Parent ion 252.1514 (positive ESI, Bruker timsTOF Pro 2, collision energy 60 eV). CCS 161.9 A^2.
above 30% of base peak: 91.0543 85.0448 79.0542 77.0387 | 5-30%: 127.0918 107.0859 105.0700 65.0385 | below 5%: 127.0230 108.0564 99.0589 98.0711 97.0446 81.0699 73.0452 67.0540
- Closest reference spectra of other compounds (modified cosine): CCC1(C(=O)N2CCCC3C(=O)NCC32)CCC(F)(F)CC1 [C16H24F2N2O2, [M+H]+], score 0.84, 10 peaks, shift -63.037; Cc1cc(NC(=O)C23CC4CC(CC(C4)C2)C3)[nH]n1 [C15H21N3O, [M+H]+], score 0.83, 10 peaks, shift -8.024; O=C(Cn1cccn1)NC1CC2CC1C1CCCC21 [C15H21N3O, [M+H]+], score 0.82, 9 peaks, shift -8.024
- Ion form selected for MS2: [M+H]+
- Best-fit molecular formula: C13H18FN3O
- Best-matching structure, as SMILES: Cc1cc(NC(=O)C23CCC(F)(CC2)CC3)[nH]n1
